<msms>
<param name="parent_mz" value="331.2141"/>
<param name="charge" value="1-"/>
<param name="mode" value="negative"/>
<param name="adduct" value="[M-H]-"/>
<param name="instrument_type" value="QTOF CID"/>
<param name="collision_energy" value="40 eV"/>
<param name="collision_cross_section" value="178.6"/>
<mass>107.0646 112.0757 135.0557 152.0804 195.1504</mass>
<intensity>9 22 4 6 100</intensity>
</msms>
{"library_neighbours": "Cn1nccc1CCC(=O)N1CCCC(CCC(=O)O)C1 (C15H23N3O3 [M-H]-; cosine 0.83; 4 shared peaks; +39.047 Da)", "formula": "C18H28N4O2", "name": "N-[(3R)-1-[2-(3,5-dimethyl-1H-pyrazol-4-yl)acetyl]piperidin-3-yl]cyclopentanecarboxamide", "smiles": "Cc1n[nH]c(C)c1CC(=O)N1CCCC(NC(=O)C2CCCC2)C1"}
